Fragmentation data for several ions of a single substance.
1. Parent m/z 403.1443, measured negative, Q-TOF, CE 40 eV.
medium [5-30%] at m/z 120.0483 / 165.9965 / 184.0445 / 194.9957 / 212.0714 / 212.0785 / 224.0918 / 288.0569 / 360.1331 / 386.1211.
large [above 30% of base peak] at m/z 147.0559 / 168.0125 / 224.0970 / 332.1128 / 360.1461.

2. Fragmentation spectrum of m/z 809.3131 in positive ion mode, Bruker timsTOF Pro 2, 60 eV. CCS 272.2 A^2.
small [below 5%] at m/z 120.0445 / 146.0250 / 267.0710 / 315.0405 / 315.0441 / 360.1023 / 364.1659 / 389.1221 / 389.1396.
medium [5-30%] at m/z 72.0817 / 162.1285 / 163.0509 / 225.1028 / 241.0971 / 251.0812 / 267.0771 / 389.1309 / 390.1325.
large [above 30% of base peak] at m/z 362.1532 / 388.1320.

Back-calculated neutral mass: 404.1516 from 403.1443 as [M-H]-, 404.1529 from 809.3131 as [2M+H]+.
FORMULA: C19H24N4O4S
FRAGMENTS: from the [2M+H]+ precursor, 362.1532 C18H24N3O3S+; 225.1028 C14H13N2O+; 120.0445 C7H6NO+; 72.0817 C4H10N+
SMILES: CCN(CC)S(=O)(=O)c1ccc(CNC(=O)c2cccc(NC(N)=O)c2)cc1
